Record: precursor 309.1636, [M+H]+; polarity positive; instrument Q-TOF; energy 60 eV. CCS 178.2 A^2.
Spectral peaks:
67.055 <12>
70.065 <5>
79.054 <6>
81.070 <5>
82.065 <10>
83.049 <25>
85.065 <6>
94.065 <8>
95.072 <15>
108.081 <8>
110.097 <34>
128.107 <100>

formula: C16H24N2O2S
smiles: O=C(CCN1CCC(CO)CC1)N1CCc2sccc2C1
